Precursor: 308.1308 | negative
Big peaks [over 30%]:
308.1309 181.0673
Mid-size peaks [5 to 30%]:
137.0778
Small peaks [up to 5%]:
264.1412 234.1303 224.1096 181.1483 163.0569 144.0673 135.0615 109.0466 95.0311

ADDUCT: [M-H]-
FORMULA: C16H20FNO4
SMILES: CC(Cc1cccc(F)c1)C(=O)N1CCOC(CC(=O)O)C1
NAME: 2-{4-[3-(3-fluorophenyl)-2-methylpropanoyl]morpholin-2-yl}acetic acid
INSTRUMENT: Bruker timsTOF Pro 2
COLLISION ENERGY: stepped 20/40/60 eV
CCS: 172.8
